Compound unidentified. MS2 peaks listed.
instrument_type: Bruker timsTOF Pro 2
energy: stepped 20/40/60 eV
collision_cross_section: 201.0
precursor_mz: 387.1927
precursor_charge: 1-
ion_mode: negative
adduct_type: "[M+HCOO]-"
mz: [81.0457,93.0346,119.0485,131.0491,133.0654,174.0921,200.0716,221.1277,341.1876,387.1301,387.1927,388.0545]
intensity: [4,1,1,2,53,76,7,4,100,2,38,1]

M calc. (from [M+HCOO]-): 387.1927 - 44.9982 = 342.1945 Da
Formula: C20H26N2O3, +0.5 ppm, RDBE 9 (one of 38 candidates at 10 ppm).
Main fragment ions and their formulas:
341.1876 C20H25N2O3-, loss of formic acid from the adduct (CH2O2)
200.0716 C12H10NO2-, loss of C9H17NO3
174.0921 C11H12NO-, loss of C10H15NO4
133.0654 C9H9O-, loss of C12H18N2O4
81.0457 C4H5N2-, loss of C17H22O5
Each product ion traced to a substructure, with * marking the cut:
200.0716 *C(=O)NC(C)c1oc2ccccc2c1C
174.0921 *NC(C)c1oc2ccccc2c1C
133.0654 *c1oc2ccccc2c1C
Hit: 1-[(1S)-1-(3-methyl-1-benzofuran-2-yl)ethyl]-3-(octahydro-1-benzofuran-4-yl)urea, C20H26N2O3, Cc1c(C(C)NC(=O)NC2CCCC3OCCC23)oc2ccccc12
